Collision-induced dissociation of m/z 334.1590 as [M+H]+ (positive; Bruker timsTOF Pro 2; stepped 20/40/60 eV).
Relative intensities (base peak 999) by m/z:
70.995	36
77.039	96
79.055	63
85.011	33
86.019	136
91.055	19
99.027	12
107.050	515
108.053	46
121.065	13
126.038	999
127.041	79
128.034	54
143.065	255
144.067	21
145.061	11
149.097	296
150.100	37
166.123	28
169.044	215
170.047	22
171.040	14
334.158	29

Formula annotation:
C17H23N3O2S
Key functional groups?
urea; benzene ring; thiazole
Canonical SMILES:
Cc1nc(CNC(=O)NCc2ccccc2OC(C)C)sc1C
